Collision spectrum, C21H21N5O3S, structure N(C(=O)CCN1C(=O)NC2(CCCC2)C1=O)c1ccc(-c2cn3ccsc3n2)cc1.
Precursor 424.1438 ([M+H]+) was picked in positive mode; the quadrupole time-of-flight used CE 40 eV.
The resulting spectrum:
84.0807(9) C5H10N+, 139.0871(23) C7H11N2O+, 155.0819(13) C7H11N2O2+, 167.0820(18) C8H11N2O2+, 181.0977(7) C9H13N2O2+, 209.0925(20) C10H13N2O3+, 216.0597(100) C11H10N3S+, 252.0595(7) C14H10N3S+
CCS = 215.6
